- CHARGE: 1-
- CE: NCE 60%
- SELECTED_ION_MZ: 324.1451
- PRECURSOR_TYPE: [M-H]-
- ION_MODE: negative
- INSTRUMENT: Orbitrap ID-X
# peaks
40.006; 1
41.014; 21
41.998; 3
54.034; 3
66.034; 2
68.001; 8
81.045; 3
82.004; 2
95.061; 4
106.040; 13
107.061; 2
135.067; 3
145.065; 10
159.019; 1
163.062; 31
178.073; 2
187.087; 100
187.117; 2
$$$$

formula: C17H19N5O2
smiles: n1(C)nc(C)cc1-c1nnc(NC(=O)Cc2ccc(C)c(C)c2)o1
